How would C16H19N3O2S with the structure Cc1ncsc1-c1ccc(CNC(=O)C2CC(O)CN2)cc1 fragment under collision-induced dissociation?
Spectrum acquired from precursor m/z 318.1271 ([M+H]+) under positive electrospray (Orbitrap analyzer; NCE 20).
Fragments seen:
86.0596 23 C4H8NO+
188.0526 100 C11H10NS+
205.0798 10 C11H13N2S+
318.1270 46 C16H20N3O2S+
